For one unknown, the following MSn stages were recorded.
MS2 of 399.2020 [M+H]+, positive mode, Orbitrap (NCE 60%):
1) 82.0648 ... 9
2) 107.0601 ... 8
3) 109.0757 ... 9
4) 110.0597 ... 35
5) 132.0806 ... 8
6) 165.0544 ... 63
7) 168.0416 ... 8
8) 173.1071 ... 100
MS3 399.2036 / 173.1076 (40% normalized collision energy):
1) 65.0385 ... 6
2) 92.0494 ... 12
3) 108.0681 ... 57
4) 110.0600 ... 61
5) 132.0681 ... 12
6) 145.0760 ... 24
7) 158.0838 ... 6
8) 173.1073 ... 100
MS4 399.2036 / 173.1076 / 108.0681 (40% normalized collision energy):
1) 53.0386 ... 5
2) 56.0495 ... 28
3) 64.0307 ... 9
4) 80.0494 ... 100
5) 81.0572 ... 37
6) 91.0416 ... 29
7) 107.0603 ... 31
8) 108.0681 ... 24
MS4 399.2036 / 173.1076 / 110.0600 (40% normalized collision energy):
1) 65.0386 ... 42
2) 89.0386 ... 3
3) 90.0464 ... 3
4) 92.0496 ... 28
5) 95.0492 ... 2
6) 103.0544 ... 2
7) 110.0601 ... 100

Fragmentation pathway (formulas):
C21H27N4O4+, minus C10H14N2O4 gives C11H13N2+, minus C5H5 gives C6H8N2+
FORMULA: C21H26N4O4
SMILES: COc1cccc(OC)c1C(=O)NCc1cccnc1N1CCC(C(N)=O)CC1
